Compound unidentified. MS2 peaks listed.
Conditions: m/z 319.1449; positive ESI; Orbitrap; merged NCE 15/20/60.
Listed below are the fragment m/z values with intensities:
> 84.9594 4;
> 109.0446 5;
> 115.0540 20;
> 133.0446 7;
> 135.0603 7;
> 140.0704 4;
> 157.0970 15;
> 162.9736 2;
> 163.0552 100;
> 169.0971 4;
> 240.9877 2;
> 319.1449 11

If [M+H]+ is correct, the neutral compound is 319.1449 - 1.0073 = 318.1376 Da.
Mass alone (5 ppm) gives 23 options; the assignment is C17H19FN2O3, error -1.1 ppm, RDBE 9.
Interpretation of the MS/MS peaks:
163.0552 C10H8FO+, loss of C7H12N2O2
157.0970 C7H13N2O2+, loss of C10H7FO
135.0603 C9H8F+, loss of C8H12N2O3
133.0446 C9H6F+, loss of C8H14N2O3
115.0540 C9H7+, loss of C8H13FN2O3
Identification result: N-[(5-fluoro-3-methyl-1-benzofuran-2-yl)methyl]-1-methyl-2-oxopiperidine-4-carboxamide (C17H19FN2O3) with SMILES C(NC(=O)C1CCN(C)C(=O)C1)c1oc2ccc(F)cc2c1C.
